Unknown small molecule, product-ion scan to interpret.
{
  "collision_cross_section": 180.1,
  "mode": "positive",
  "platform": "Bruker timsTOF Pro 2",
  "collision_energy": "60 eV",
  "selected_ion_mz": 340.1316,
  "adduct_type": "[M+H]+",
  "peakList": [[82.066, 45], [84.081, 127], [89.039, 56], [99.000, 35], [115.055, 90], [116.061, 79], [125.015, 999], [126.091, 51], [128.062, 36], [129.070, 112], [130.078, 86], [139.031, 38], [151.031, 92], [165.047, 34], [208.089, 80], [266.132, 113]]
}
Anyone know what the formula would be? C17H22ClNO4
Functional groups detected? carboxylic acid; amide; methoxy; benzene ring; piperidine; aryl chloride
Q: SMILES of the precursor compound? COC(C)(C(=O)O)C(=O)N1CCC(Cc2ccccc2Cl)CC1
